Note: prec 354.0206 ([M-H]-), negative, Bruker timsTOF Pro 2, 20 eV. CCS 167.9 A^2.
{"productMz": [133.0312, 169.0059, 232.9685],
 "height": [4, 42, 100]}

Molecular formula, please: C15H14ClNO5S
Assigned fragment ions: 232.9685 C8H6ClO4S-; 169.0059 C8H6ClO2-
Can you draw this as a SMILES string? Cc1cc(C(=O)O)cc(S(=O)(=O)N(C)c2ccc(O)cc2)c1Cl
